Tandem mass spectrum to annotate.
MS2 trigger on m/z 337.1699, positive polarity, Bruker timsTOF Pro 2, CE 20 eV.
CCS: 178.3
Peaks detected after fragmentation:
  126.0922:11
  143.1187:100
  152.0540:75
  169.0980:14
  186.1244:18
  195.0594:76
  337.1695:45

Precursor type [M+H]+; M(neutral) = 337.1699 - 1.0073 = 336.1626 Da.
Elemental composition C16H24N4O2S (+1.9 ppm, RDBE 7), picked from 43 formulas within 10 ppm.
Fragment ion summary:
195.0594 C9H11N2OS+, loss of C7H14N2O
186.1244 C8H16N3O2+, loss of C8H9NS
169.0980 C8H13N2O2+, loss of C8H12N2S
152.0540 C8H10NS+, loss of C8H15N3O2
143.1187 C7H15N2O+, loss of C9H10N2OS
For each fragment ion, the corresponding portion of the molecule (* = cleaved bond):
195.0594 *C(=O)NC(C)c1csc(C2CC2)n1
186.1244 *NC(=O)N1CCCC(CC(N)=O)C1
169.0980 *C(=O)N1CCCC(CC(N)=O)C1
152.0540 *C(C)c1csc(C2CC2)n1
This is 3-(carbamoylmethyl)-N-[1-(2-cyclopropyl-1,3-thiazol-4-yl)ethyl]piperidine-1-carboxamide (C16H24N4O2S): CC(NC(=O)N1CCCC(CC(N)=O)C1)c1csc(C2CC2)n1
